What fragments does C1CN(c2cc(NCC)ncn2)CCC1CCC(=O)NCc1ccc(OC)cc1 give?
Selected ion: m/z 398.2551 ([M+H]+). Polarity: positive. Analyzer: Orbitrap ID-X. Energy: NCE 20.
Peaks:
120.080 13 C8H10N+
121.064 6 C8H9O+
279.116 6
398.255 100 C22H32N5O2+
